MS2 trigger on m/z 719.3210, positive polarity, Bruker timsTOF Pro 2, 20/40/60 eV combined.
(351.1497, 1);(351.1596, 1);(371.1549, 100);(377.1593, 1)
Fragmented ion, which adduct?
[2M+Na]+
Candidate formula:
C19H22F2N2O2
